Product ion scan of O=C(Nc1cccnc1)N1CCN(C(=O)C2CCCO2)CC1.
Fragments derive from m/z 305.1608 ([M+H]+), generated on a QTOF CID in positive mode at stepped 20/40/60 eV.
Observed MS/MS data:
71.049: 23 C4H7O+ / 78.034: 25 C5H4N+ / 87.092: 61 C4H11N2+ / 113.072: 42 C5H9N2O+ / 121.040: 999 C6H5N2O+ /
185.129: 275 C9H17N2O2+ / 211.108: 118 C10H15N2O3+ / 305.161: 429 C15H21N4O3+
CCS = 170.2
